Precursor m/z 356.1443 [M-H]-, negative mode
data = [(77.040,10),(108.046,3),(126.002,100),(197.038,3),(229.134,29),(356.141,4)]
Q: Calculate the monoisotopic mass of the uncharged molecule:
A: 357.1511
Q: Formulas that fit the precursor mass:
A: C12H23N9S2 (-0.6 ppm), C19H23N3O2S (+1.3 ppm), C14H29FNO4PS (-6.5 ppm); 68 CHNOPSFCl formulas within 10 ppm
Q: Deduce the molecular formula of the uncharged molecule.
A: C19H23N3O2S
Q: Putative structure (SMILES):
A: CN1CCC(NC(=O)CCNC(=O)c2ccsc2)C1c1ccccc1
Q: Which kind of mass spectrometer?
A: Bruker timsTOF Pro 2
Q: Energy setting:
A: 40 eV
Q: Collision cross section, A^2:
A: 186.4
